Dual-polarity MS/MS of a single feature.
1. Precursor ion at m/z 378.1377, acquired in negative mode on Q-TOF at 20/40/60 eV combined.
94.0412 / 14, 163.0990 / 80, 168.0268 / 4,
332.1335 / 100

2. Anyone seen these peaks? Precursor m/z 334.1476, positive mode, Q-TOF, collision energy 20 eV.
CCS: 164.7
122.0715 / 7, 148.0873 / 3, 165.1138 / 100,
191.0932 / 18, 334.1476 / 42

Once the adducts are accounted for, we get 333.1395 from 378.1377 as [M+HCOO]-, 333.1403 from 334.1476 as [M+H]+.
Question: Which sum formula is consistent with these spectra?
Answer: C16H17F2N5O
Question: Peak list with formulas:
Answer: from the [M+HCOO]- precursor, 332.1335 C16H16F2N5O-, 168.0268 C8H4F2NO-, 163.0990 C8H11N4-, 94.0412 C4H4N3-
Question: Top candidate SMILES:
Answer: N1(C(=O)NCc2ccc(F)c(F)c2)CCN(c2cccnn2)CC1
